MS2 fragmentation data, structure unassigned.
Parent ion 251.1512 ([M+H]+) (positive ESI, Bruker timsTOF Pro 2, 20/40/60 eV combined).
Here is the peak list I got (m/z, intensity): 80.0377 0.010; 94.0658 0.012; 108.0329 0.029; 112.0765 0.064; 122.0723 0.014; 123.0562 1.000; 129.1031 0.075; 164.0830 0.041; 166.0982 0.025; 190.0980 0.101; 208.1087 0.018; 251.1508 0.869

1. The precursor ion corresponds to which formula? C12H19N4O2+
2. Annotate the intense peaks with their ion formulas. 190.0980 C10H12N3O+, 129.1031 C6H13N2O+, 123.0562 C6H7N2O+
3. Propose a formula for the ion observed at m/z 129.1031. C6H13N2O+
4. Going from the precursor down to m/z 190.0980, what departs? C2H7NO
5. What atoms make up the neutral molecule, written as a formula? C12H18N4O2
6. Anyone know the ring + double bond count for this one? 6
7. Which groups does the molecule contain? amide; secondary amine; morpholine; pyrrolidine; pyrazole
8. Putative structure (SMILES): CCc1cc(C(=O)N2CCOC3CNCC32)n[nH]1
